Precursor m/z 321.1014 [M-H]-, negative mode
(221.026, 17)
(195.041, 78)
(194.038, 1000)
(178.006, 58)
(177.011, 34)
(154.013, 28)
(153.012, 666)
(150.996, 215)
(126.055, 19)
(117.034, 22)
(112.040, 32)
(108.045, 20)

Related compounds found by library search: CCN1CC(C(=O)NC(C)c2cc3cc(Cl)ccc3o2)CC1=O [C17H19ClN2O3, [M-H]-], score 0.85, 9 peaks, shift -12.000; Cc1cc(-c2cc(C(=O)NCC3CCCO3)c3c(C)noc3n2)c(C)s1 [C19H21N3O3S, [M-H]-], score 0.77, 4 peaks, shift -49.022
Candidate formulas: C16H19ClN2O3 (+0.8 ppm), C12H23ClF3O2P (+3.3 ppm), C14H23FO3S2 (+4.4 ppm), C22H14N2O (-6.0 ppm), C13H18F3N2O2P (+8.9 ppm); 61 CHNOPSFCl formulas within 10 ppm
What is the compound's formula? C16H19ClN2O3
Proposed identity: N'-[1-(5-chloro-1-benzofuran-2-yl)ethyl]-N-methylpentanediamide
Putative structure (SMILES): CNC(=O)CCCC(=O)NC(C)c1cc2cc(Cl)ccc2o1
MS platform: Bruker timsTOF Pro 2
CE: 40 eV
Collision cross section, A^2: 181.4
